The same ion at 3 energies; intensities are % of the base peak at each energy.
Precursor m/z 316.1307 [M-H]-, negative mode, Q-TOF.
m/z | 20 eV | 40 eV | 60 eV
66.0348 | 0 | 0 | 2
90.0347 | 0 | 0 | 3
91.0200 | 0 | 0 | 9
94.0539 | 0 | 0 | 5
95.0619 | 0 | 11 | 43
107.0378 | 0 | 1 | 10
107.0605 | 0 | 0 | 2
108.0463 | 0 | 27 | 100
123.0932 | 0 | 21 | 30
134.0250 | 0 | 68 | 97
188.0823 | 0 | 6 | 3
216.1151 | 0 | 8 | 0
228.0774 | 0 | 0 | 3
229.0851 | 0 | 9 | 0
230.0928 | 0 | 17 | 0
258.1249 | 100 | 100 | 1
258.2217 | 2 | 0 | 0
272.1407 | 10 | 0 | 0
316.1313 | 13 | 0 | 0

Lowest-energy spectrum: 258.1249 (C14H16N3O2-) on top. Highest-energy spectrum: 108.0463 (C6H6NO-) on top.
Q: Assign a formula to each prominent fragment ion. 258.1249 C14H16N3O2-, 230.0928 C12H12N3O2-, 134.0250 C7H4NO2-, 123.0932 C7H11N2-, 108.0463 C6H6NO-, 95.0619 C5H7N2-
Give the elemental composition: C16H19N3O4
What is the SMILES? CCn1nc(C)c(C(=O)Nc2cccc(OCC(=O)O)c2)c1C
